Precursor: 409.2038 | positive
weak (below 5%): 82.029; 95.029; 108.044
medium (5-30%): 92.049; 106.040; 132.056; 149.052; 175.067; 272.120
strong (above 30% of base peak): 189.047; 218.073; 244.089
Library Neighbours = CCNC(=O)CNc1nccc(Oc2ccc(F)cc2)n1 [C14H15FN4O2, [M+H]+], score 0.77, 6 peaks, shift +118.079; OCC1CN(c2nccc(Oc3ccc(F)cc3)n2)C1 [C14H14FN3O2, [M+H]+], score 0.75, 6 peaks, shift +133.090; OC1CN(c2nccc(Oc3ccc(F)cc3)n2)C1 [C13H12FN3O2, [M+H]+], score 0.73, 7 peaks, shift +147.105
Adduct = [M+H]+
Neutral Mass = 408.1962
Formula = C23H25FN4O2
Precursor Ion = C23H26FN4O2+
Fragments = 272.120 C15H15FN3O+; 244.089 C13H11FN3O+; 218.073 C11H9FN3O+; 189.047 C10H6FN2O+; 132.056 C7H6N3+; 106.040 C5H4N3+; 95.029 C6H4F+; 92.049 C6H6N+
Smiles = C1CC(NCCOc2ccccc2)CCN1c1nccc(Oc2ccc(F)cc2)n1
Instrument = Bruker timsTOF Pro 2
Collision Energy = 60 eV
Ccs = 194.8
